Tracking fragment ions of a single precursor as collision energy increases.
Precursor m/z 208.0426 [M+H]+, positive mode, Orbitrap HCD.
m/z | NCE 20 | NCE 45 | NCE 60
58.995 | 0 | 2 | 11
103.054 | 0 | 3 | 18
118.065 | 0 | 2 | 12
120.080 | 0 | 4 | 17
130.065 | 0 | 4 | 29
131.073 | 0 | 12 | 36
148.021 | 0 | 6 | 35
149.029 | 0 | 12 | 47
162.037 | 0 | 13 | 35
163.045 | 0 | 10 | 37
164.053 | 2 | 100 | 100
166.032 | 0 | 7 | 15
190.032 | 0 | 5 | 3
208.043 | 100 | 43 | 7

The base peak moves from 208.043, C10H10NO2S+, at the lowest energy to 164.053, C9H10NS+, at the highest.
{"fragments": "166.032 C8H8NOS+; 164.053 C9H10NS+; 163.045 C9H9NS+; 162.037 C9H8NS+; 149.029 C8H7NS+; 148.021 C8H6NS+", "formula": "C10H9NO2S", "smiles": "Cc1ccc2c(C)c(C(=O)O)sc2n1"}
